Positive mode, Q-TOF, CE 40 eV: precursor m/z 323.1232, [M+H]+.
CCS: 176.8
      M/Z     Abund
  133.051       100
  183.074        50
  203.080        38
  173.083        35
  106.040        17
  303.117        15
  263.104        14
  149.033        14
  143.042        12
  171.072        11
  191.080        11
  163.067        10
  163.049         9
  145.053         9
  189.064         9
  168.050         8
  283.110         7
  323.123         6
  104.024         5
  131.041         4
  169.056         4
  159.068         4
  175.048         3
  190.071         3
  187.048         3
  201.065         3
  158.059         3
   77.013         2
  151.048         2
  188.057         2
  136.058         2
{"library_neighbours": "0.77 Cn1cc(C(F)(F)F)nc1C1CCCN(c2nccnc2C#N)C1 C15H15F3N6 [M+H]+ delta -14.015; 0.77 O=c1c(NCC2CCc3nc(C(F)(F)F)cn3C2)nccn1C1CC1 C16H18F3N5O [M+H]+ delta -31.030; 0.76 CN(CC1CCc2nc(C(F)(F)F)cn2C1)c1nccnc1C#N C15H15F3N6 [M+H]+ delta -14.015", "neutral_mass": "322.1154", "candidate_formulas": "C14H13F3N6 (+1.7 ppm), C21H16F2O (-3.1 ppm), C8H15F5N6O2 (-5.4 ppm); 60 CHNOPSFCl formulas within 10 ppm", "formula": "C14H13F3N6", "name": "5-({[2-(trifluoromethyl)-5H,6H,7H,8H-imidazo[1,2-a]pyridin-6-yl]methyl}amino)pyrazine-2-carbonitrile", "smiles": "N#Cc1cnc(NCC2CCc3nc(C(F)(F)F)cn3C2)cn1"}
